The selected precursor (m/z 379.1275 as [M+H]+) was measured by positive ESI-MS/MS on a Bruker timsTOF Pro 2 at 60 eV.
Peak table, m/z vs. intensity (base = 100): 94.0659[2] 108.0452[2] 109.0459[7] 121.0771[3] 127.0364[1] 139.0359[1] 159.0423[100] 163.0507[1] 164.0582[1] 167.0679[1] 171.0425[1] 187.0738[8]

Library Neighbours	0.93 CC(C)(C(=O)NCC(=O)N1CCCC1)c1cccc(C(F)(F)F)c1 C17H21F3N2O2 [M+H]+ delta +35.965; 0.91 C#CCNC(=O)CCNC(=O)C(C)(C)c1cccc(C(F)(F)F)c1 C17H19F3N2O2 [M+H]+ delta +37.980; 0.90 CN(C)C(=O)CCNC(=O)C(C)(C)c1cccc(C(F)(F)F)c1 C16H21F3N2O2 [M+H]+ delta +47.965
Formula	C19H17F3N2O3
Rdbe	11
Groups	amide, benzene ring, trifluoromethyl
Smiles	Cn1c(=O)oc2cc(NC(=O)C(C)(C)c3cccc(C(F)(F)F)c3)ccc21
